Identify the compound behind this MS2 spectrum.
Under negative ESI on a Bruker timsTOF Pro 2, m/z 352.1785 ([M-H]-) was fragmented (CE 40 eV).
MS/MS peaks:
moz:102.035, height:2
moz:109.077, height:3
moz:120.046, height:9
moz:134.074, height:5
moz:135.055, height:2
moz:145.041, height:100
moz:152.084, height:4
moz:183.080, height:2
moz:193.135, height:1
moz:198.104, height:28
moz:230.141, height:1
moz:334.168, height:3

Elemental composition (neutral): C19H23N5O2. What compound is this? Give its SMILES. CCC(C)(NC(=O)c1ccccc1)c1noc(-c2cc(C(C)C)[nH]n2)n1. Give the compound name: N-(2-{5-[5-(propan-2-yl)-1H-pyrazol-3-yl]-1,2,4-oxadiazol-3-yl}butan-2-yl)benzamide.
